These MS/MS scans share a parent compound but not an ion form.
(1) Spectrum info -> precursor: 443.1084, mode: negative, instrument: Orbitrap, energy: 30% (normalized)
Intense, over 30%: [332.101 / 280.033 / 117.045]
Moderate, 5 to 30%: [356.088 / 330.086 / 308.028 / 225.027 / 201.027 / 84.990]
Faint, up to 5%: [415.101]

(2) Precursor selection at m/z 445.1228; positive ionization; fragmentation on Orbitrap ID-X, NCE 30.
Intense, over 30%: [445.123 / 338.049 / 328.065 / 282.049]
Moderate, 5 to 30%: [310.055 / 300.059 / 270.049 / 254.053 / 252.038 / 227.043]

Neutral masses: 444.1157 from 443.1084 as [M-H]-; 444.1155 from 445.1228 as [M+H]+.
{"formula": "C20H15F3N6O3", "fragments": "from the [M-H]- precursor, 84.990 CF3O-", "smiles": "CN(C(=O)Cn1cnc2c(nnn2-c2ccc(OC(F)(F)F)cc2)c1=O)c1ccccc1"}
